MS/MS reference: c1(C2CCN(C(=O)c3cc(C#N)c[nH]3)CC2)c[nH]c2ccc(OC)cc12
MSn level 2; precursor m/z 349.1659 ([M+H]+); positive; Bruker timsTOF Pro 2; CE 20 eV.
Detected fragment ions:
over 30%: 231.1499 [C14H19N2O+],349.1668 [C20H21N4O2+] | 5 to 30%: 84.0811 [C5H10N+],202.0983 [C11H12N3O+],212.1073 [C14H14NO+],257.1286 [C15H17N2O2+]
